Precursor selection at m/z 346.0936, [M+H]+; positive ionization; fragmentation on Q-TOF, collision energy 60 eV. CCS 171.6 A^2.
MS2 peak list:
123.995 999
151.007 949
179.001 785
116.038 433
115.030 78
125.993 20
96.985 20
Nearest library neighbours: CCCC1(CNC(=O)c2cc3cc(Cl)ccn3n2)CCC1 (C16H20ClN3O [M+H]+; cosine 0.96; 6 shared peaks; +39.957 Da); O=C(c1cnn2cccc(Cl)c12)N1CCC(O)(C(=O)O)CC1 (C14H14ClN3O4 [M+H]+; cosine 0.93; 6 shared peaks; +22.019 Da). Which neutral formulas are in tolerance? C15H15ClF3N3O (+2.2 ppm), C9H16F5NO7 (+4.7 ppm), C12H22Cl2FN3OS (+5.4 ppm), C11H20FNO8S (-8.8 ppm), C9H14F3N5O6 (-9.5 ppm); 83 CHNOPSFCl formulas within 10 ppm. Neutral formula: C15H15ClF3N3O. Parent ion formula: C15H16ClF3N3O+. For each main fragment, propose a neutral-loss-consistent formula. 179.001 C8H4ClN2O+. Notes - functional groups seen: amide; pyridine; pyrrolidine; pyrazole; trifluoromethyl; aryl chloride. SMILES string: CC1(C)C(C(F)(F)F)CCN1C(=O)c1cc2cc(Cl)ccn2n1.
